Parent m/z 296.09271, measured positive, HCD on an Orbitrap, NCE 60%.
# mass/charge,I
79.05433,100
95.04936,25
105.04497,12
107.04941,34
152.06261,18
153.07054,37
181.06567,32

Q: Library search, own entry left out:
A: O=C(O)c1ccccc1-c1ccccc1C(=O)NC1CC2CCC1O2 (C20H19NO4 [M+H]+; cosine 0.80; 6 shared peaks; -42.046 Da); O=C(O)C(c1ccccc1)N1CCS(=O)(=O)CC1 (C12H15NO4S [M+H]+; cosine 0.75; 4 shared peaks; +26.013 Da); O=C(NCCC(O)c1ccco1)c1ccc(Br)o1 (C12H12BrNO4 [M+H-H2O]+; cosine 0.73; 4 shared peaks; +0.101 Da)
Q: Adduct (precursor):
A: [M+H-H2O]+
Q: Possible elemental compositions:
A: C12H18F3NO3S (+0.2 ppm), C10H12F5N5O (-0.6 ppm), C8H17F2N7S2 (+1.6 ppm), C17H15NO5 (+3.1 ppm); 22 CHNOPSFCl formulas within 5 ppm
Q: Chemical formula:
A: C17H15NO5
Q: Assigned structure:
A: O=C(NCCC(O)c1ccco1)c1cc(=O)c2ccccc2o1
